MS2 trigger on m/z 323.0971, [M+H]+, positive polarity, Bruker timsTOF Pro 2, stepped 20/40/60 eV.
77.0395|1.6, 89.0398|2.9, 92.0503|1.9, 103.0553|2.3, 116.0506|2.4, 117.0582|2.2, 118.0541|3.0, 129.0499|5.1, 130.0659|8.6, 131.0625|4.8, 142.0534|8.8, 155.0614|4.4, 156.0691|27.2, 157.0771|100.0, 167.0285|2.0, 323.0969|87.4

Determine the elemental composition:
C17H14N4OS
Formula, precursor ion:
C17H15N4OS+
Can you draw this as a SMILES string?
Cc1nc2ccccc2nc1Cn1cnc2c(C)csc2c1=O
Library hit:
7-methyl-3-[(3-methylquinoxalin-2-yl)methyl]-3H,4H-thieno[3,2-d]pyrimidin-4-one
